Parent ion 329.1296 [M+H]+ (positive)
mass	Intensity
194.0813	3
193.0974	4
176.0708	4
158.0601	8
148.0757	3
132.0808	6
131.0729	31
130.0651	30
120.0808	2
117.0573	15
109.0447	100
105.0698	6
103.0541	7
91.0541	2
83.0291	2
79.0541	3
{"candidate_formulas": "C18H17FN2O3 (0.0 ppm), C11H25N2O5PS (+0.4 ppm), C10H19ClF2N6O2 (-0.9 ppm), C19H21O3P (-1.5 ppm), C13H18ClFN6O (+2.6 ppm); 30 CHNOPSFCl formulas within 5 ppm", "formula": "C18H17FN2O3", "groups": "carboxylic acid, amide, benzene ring, pyridine, aryl fluoride", "smiles": "N(Cc1ccc(C(=O)O)c(C2CC2)n1)C(=O)Cc1ccc(F)cc1", "instrument": "Orbitrap ID-X", "collision_energy": "60% (normalized)"}
